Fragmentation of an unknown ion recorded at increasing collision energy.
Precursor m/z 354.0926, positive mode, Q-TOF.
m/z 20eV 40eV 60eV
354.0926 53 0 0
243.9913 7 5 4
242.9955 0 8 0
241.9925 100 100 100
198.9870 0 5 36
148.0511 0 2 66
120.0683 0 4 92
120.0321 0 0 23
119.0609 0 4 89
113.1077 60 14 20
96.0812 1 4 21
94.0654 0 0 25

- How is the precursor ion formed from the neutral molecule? [M+H]+
- Deduce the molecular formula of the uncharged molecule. C14H20BrN5O
- Deduced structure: CN(C)c1cc(NC(=O)N2CC3CCC2CN3)ncc1Br
